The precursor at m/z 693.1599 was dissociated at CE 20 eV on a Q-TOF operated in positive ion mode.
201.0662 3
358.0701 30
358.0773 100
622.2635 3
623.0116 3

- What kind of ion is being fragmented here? [2M+Na]+
- Formula: C16H18ClN3OS
